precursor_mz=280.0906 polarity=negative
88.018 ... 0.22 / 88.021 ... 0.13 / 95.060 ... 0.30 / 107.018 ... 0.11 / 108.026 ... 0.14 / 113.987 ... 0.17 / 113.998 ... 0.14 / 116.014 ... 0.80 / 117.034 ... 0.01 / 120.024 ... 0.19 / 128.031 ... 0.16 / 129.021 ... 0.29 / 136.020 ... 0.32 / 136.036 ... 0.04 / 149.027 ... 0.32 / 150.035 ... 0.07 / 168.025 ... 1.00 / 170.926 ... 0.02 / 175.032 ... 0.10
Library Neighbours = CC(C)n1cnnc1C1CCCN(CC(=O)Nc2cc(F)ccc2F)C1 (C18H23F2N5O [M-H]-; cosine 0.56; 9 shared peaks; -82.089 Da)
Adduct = [M-H]-
Candidate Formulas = C13H13F2N3O2 (+1.0 ppm), C18H16ClN (+2.7 ppm), C10H17ClF5N (+3.2 ppm); 23 CHNOPSFCl formulas within 10 ppm
Formula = C13H13F2N3O2
Fragments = 136.020 C7H3FNO-, 116.014 C7H2NO-, 95.060 C5H7N2-
Groups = amide, benzene ring, pyrazole, aryl fluoride
Smiles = c1(F)cc(F)ccc1NC(=O)COc1cnn(CC)c1
Instrument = Bruker timsTOF Pro 2
Collision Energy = 60 eV
Ccs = 162.4
